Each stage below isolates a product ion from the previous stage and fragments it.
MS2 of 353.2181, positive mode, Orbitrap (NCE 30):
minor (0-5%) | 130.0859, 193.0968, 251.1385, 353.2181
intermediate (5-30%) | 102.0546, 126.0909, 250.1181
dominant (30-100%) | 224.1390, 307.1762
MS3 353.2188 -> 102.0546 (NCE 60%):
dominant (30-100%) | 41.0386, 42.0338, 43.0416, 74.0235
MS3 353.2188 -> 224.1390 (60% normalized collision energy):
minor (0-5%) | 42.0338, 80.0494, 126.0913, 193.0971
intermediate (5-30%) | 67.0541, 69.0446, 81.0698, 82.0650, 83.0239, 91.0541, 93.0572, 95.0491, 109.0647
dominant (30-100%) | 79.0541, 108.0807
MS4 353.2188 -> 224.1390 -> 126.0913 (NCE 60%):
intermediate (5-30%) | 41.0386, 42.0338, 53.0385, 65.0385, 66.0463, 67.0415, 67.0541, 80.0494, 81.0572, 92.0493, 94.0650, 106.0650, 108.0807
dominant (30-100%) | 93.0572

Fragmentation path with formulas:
C17H29N4O4+ -(C13H21N3O2)-> C4H8NO2+
C17H29N4O4+ -(C6H11NO2)-> C11H18N3O2+ -(C4H6N2O)-> C7H12NO+
ADDUCT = [M+H]+
FORMULA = C17H28N4O4
SMILES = CCOCCCNC(=O)N1CC(c2nc(C)no2)C2(CCOCC2)C1
